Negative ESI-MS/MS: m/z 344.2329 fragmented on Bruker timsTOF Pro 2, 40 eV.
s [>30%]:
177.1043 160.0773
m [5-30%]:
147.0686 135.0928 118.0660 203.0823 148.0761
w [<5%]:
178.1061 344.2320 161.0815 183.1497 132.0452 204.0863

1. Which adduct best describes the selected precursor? [M-H]-
2. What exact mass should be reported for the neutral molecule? 345.2416
3. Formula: C20H31N3O2
4. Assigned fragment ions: 177.1043 C10H13N2O-, 160.0773 C10H10NO-, 147.0686 C9H9NO-
5. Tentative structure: CC(=O)Nc1ccc(CCNC(=O)NC2CCC(C)(C)CC2C)cc1
